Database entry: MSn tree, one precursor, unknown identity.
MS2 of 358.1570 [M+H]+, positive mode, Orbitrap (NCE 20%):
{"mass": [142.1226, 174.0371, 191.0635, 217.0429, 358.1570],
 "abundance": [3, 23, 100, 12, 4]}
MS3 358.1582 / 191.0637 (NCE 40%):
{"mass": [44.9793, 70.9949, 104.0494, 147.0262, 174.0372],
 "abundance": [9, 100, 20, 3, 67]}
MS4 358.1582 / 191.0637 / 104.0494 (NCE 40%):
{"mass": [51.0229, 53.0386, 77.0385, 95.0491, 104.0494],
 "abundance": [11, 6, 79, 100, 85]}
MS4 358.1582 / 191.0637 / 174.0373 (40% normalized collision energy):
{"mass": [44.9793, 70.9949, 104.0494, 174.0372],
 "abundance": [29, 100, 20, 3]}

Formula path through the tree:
C19H24N3O2S+, minus C9H13NO2 gives C10H11N2S+, minus C3H5NS gives C7H6N+
C19H24N3O2S+, minus C9H13NO2 gives C10H11N2S+, minus H3N gives C10H8NS+
What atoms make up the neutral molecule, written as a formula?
C19H23N3O2S
Proposed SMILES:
O=C(NCc1csc(-c2ccccc2)n1)NC1CCCC2OCCC12
